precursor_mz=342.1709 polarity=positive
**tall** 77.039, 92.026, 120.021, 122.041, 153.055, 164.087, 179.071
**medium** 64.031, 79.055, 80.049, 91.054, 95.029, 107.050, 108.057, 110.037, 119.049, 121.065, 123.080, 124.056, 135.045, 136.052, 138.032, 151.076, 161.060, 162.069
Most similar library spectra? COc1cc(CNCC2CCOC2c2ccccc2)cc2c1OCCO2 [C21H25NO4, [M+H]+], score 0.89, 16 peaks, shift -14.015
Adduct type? [M+H]+
Candidate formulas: C20H23NO4 (+2.7 ppm), C15H32ClNOS2 (+6.6 ppm), C17H27NO4S (-7.2 ppm); 41 CHNOPSFCl formulas within 10 ppm
Write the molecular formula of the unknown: C20H23NO4
Fragment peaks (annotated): 179.071 C10H11O3+, 153.055 C8H9O3+, 120.021 C7H4O2+, 92.026 C6H4O+, 77.039 C6H5+
Substructures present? alcohol; methoxy; tertiary amine; benzene ring
Annotation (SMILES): COc1cc(CN2CCc3ccccc3C2CO)cc2c1OCCO2
Which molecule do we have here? {2-[(8-methoxy-2,3-dihydro-1,4-benzodioxin-6-yl)methyl]-1,2,3,4-tetrahydroisoquinolin-1-yl}methanol
Instrument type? Bruker timsTOF Pro 2
Which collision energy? 60 eV
CCS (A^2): 183.6
